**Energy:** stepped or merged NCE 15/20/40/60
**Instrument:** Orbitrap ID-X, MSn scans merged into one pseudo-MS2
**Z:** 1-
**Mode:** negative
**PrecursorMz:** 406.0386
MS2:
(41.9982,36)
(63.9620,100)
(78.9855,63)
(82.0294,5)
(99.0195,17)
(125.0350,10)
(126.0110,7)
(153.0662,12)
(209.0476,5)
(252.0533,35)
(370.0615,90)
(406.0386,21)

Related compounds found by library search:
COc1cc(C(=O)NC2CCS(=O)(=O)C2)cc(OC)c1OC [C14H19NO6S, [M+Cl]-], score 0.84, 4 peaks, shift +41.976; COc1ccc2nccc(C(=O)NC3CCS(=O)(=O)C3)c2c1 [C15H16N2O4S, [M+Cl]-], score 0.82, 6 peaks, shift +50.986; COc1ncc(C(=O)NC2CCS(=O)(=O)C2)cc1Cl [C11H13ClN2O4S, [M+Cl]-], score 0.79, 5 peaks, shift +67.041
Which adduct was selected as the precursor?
[M+Cl]-
Calculate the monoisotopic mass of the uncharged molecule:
371.0707
Elemental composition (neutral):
C15H18ClN3O4S
Give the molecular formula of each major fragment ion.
370.0615 C15H17ClN3O4S-; 252.0533 C11H11ClN3O2-; 153.0662 C7H9N2O2-; 125.0350 C5H5N2O2-; 99.0195 C3H3N2O2-; 78.9855 CH3O2S-; 63.9620 O2S-; 41.9982 CNO-
Which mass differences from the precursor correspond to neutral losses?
ClH (hydrogen chloride) to 370.0615
Which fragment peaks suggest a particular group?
41.9982 = cyanate
Any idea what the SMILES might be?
C(C(=O)NC1CCS(=O)(=O)C1)N1CCN(c2cccc(Cl)c2)C1=O
